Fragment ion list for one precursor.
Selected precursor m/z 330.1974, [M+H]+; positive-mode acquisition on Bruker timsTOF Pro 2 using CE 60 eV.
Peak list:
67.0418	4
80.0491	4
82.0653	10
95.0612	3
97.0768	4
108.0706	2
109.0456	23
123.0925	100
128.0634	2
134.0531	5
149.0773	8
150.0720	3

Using [M+H]+, the arithmetic 330.1974 - 1.0073 gives 329.1901 Da for M.
Taking C19H24FN3O from the 24 candidates at 10 ppm (-0.7 ppm error, RDBE 9).
Interpretation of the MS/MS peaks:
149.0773 C10H10F+, loss of C9H15N3O
134.0531 C9H7F+, loss of C10H18N3O
109.0456 C7H6F+, loss of C12H19N3O; fluorobenzyl
97.0768 C5H9N2+, loss of C14H16FNO
82.0653 C5H8N+, loss of C14H17FN2O
Here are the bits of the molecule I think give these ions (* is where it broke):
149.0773 *CCc1cc(F)ccc1C(*)C
134.0531 *Cc1cc(F)ccc1C(*)C
109.0456 *Cc1cc(F)ccc1*
97.0768 *c1c(C)n[nH]c1C
Note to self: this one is Cc1n[nH]c(C)c1C(C)CC(=O)N1CCc2cc(F)ccc2C1C, C19H24FN3O.
